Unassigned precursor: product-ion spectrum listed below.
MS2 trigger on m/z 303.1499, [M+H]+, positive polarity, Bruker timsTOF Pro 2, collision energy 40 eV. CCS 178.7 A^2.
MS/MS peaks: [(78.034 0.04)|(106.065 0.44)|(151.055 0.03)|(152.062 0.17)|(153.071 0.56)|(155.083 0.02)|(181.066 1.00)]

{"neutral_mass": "302.1419", "formula": "C20H18N2O", "groups": "amide; benzene ring; pyridine", "smiles": "O=C(NCCc1ccccn1)c1ccc(-c2ccccc2)cc1"}
